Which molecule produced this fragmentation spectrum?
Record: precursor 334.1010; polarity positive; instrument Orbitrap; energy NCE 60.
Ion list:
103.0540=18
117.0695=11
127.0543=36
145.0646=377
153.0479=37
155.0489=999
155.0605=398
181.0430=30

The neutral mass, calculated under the [M+H]+ assumption, is 334.1010 - 1.0073 = 333.0937 Da.
formula_candidates=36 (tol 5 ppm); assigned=C19H15N3OS; error=+0.4 ppm; rdbe=14
How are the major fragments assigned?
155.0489 C11H7O+, loss of C8H9N3S
127.0543 C10H7+, loss of C9H9N3OS
Cleaved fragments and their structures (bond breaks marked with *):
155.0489 *C(=O)c1ccc2ccccc2c1
127.0543 *c1ccc2ccccc2c1
Final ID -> Cc1cc(C)c2sc(NC(=O)c3ccc4ccccc4c3)nc2n1 | C19H15N3OS
A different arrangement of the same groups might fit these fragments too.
